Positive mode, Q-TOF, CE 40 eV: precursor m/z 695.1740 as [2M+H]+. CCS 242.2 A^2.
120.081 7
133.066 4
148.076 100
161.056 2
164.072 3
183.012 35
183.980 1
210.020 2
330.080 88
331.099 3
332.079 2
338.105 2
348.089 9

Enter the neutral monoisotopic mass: 347.0827. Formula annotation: C17H17NO5S. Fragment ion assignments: 348.089 C17H18NO5S+, 330.080 C17H16NO4S+, 183.012 C8H7O3S+, 148.076 C9H10NO+, 120.081 C8H10N+. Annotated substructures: carboxylic acid, sulfonamide, benzene ring. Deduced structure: O=C(O)c1cccc(CCNS(=O)(=O)c2ccc3c(c2)CCO3)c1.
